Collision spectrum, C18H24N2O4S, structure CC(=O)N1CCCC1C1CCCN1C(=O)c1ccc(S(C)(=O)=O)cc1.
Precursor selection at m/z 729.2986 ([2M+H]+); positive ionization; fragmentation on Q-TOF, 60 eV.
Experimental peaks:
165.140 -> 100
107.086 -> 22
306.116 -> 9
183.012 -> 7
294.116 -> 6
79.056 -> 5
124.114 -> 4
166.122 -> 4
154.123 -> 3
